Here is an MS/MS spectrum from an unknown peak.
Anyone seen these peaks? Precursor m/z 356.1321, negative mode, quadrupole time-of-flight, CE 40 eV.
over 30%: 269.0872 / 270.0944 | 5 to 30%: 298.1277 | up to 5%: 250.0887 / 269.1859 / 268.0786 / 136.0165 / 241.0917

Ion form [M-H]-; neutral M computed as 356.1321 + 1.0073 = 357.1394.
70 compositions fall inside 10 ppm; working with C17H21F2NO5 (+1.7 ppm; RDBE 7).
Which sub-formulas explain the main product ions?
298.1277 C15H18F2NO3-, loss of C2H2O2
270.0944 C13H14F2NO3-, loss of C4H6O2
269.0872 C13H13F2NO3-, loss of C4H7O2
Substructures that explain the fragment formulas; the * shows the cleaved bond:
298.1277 *Oc1ccc(C(=O)N2CCCC(F)(F)CC2)cc1OCC
270.0944 *Oc1ccc(C(=O)N2CCCC(F)(F)CC2)cc1O*
269.0872 *Oc1ccc(C(=O)N2CCCC(F)(F)CC2)cc1O*
Structure: CCOc1cc(C(=O)N2CCCC(F)(F)CC2)ccc1OCC(=O)O (C17H21F2NO5).
Caveat: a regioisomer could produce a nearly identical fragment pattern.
